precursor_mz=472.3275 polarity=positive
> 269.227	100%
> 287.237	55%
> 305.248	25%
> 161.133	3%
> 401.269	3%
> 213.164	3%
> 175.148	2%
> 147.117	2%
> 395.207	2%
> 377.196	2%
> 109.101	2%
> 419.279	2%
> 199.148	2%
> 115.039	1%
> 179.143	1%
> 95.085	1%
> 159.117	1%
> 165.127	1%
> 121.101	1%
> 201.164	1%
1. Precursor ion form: [M+NH4]+
2. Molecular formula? C25H42O7
3. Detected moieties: alcohol, glycoside
4. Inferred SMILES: C=C1C(OC2OCC(O)C(O)C2O)CC2C(C)(C)C(O)CCC2(C)C1CCC(C)=CCO
5. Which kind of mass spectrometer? Orbitrap ID-X
6. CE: NCE 20
